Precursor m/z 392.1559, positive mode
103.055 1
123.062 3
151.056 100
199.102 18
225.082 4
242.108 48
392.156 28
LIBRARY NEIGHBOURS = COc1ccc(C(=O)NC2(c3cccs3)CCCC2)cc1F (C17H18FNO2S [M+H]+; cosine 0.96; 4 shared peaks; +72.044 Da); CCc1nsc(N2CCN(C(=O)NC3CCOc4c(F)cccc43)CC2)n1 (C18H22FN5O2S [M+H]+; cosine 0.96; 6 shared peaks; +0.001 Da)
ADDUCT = [M+H]+
CANDIDATE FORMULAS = C13H26FNO11 (-0.9 ppm), C18H22FN5O2S (+2.0 ppm), C12H27FN3O8P (-8.6 ppm); 109 CHNOPSFCl formulas within 10 ppm
FORMULA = C18H22FN5O2S
FRAGMENTS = 151.056 C9H8FO+, 123.062 C8H8F+
RDBE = 10
GROUPS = urea; benzene ring; piperazine; aryl fluoride
SMILES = CCc1nsc(N2CCN(C(=O)NC3CCOc4ccc(F)cc43)CC2)n1
NAME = 4-(3-ethyl-1,2,4-thiadiazol-5-yl)-N-(6-fluoro-3,4-dihydro-2H-1-benzopyran-4-yl)piperazine-1-carboxamide
INSTRUMENT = Bruker timsTOF Pro 2
COLLISION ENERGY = 20 eV
CCS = 185.0
